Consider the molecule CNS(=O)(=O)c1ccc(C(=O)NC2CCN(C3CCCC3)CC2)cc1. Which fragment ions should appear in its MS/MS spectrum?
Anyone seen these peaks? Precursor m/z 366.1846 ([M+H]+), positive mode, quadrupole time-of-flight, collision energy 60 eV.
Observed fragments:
69.070; 14.8 "C5H9+"
77.039; 10.6 "C6H5+"
79.054; 9.8 "C6H7+"
82.065; 13.2 "C5H8N+"
84.081; 75.1 "C5H10N+"
93.033; 9.4 "C6H5O+"
106.065; 18.0 "C7H8N+"
121.029; 28.6
122.060; 9.0 "C7H8NO+"
134.060; 100.0 "C8H8NO+"
152.144; 31.6 "C10H18N+"
198.023; 59.4 "C8H8NO3S+"
Ion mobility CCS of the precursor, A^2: 195.5
